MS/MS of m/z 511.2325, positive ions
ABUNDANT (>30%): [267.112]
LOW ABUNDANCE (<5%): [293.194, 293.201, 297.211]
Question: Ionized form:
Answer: [2M+Na]+
Question: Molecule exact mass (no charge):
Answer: 244.1212
Question: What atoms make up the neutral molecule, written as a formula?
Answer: C14H16N2O2
Question: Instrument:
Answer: Bruker timsTOF Pro 2
Question: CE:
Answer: 20/40/60 eV combined
Question: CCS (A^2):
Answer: 232.7
